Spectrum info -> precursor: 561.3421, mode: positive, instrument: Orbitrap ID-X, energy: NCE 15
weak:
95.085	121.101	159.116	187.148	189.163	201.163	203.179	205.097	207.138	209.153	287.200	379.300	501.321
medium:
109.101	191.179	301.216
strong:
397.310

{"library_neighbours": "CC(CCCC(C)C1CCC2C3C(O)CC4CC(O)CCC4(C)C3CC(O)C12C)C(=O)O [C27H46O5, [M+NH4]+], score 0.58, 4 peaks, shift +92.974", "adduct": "[M+H]+", "formula": "C32H48O8", "precursor_ion": "C32H49O8+", "class": "Triterpenoids", "smiles": "CC(=O)OC1CC2C3(C)CCC(OC(=O)CC(=O)O)C(C)(C)C3CCC2(C)C2(C)CCC(C3(C)CCC(=O)O3)C12", "reported_from": "Betula pendula"}
